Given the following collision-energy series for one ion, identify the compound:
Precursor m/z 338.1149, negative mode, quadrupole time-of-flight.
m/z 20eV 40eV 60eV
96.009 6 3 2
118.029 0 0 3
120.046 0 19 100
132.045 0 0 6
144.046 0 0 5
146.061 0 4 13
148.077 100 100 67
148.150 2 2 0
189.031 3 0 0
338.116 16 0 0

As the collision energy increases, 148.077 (C9H10NO-) gives way to 120.046 (C7H6NO-) as the dominant ion.
{"adduct": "[M-H]-", "fragments": "148.077 C9H10NO-; 146.061 C9H8NO-; 120.046 C7H6NO-", "formula": "C18H17N3O4", "smiles": "O=C(CCc1nc(-c2ccoc2)no1)N1CCCc2cccc(O)c21"}
